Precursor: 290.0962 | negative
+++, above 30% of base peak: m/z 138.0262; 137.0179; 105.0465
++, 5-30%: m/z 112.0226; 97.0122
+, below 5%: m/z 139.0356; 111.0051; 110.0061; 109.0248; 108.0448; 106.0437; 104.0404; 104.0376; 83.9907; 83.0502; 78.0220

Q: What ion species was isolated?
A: [M-H]-
Q: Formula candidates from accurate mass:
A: C14H17N3O2S (-2.3 ppm), C8H16F3N3O5 (-2.5 ppm), C10H18F4NO2P (+8.1 ppm), C11H16ClF2N5 (-9.5 ppm); 37 CHNOPSFCl formulas within 10 ppm
Q: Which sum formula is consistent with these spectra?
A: C14H17N3O2S
Q: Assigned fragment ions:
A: 138.0262 C6H6N2S-; 137.0179 C6H5N2S-; 112.0226 C5H6NS-; 105.0465 C6H5N2-; 104.0376 C6H4N2-
Q: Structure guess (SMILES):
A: s1c(NC(=O)CCc2c(C)noc2C)nc2c1CCC2
Q: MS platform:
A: Bruker timsTOF Pro 2
Q: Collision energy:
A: 60 eV
Q: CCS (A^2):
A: 173.2
